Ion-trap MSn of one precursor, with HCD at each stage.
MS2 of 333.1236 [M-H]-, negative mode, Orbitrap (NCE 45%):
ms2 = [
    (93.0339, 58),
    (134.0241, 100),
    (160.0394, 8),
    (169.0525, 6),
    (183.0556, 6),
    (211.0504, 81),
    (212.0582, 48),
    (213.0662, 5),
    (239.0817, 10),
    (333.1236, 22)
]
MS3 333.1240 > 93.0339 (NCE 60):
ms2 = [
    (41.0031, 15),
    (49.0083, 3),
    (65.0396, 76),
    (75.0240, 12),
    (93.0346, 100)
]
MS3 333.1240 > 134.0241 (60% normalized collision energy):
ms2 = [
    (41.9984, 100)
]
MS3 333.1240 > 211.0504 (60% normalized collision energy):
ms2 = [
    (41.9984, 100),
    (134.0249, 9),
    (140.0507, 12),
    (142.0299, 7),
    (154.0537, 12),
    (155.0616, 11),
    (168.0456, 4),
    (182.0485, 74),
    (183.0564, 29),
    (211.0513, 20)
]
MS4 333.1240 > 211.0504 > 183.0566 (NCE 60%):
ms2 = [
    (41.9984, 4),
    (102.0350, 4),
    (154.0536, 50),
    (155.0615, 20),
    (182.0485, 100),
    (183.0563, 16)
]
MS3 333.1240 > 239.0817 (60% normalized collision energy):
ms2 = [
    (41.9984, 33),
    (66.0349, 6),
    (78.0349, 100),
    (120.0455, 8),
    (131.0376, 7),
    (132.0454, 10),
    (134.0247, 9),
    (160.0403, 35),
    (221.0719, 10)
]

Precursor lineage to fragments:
C20H17N2O3- -(C14H12N2O2)-> C6H5O-
C20H17N2O3- -(C13H13NO)-> C7H4NO2-
C20H17N2O3- -(C8H10O)-> C12H7N2O2- -(CO)-> C11H7N2O-
C20H17N2O3- -(C6H6O)-> C14H11N2O2-
1. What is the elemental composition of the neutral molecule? C20H18N2O3
2. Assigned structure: O=C(Nc1cccc(OCCOc2ccccc2)c1)c1cccnc1
3. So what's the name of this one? N-[3-(2-phenoxyethoxy)phenyl]nicotinamide
